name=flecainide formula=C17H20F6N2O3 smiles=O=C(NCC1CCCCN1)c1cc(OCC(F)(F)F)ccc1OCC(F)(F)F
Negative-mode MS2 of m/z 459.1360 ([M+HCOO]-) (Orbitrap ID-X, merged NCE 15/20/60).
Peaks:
  (44.998, 1.00)
  (159.032, 0.07)
  (192.009, 0.08)
  (270.100, 0.27)
  (290.106, 0.35)
  (353.111, 0.32) "C15H15F6N2O-"
  (373.117, 0.42) "C17H17F4N2O3-"
  (413.129, 0.34) "C17H19F6N2O3-"
